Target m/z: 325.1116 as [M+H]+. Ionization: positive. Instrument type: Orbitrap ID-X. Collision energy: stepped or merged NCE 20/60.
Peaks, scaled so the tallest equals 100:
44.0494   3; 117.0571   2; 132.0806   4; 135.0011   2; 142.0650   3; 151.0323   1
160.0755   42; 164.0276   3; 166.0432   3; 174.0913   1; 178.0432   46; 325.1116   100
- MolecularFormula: C17H16N4OS
- Can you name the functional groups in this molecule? aniline nitrogen; pyridine; piperidine; thiophene; pyrimidine
- Compound: 11-{thieno[3,2-d]pyrimidin-4-yl}-7,11-diazatricyclo[7.3.1.0^{2,7}]trideca-2,4-dien-6-one
- Structure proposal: O=c1cccc2n1CC1CC2CN(c2ncnc3ccsc23)C1
